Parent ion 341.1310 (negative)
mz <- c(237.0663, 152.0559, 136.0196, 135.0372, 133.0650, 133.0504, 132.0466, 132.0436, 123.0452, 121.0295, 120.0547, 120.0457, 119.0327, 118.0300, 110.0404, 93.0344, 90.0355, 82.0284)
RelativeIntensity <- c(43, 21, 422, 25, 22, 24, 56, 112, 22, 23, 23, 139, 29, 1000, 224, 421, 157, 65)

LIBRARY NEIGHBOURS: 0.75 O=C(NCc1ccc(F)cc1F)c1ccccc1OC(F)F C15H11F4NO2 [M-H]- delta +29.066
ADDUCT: [M-H]-
CANDIDATE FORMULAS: C19H19FN2O3 (+0.9 ppm), C12H19FN8OS (-1.1 ppm), C16H20F2N2O4 (-2.4 ppm), C14H25F2O5P (-7.3 ppm), C14H17F3N6O (-9.7 ppm); 63 CHNOPSFCl formulas within 10 ppm
FORMULA: C19H19FN2O3
FRAGMENTS: 237.0663 C14H9N2O2-; 120.0457 C7H6NO-; 118.0300 C7H4NO-; 110.0404 C6H5FN-; 93.0344 C6H5O-
GROUPS: amide; benzene ring; aryl fluoride
SMILES: C=CCOc1ccccc1CNC(=O)c1cc(NC(C)=O)ccc1F
NAME: 5-acetamido-2-fluoro-N-{[2-(prop-2-en-1-yloxy)phenyl]methyl}benzamide
INSTRUMENT: Bruker timsTOF Pro 2
COLLISION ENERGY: 60 eV
CCS: 180.1
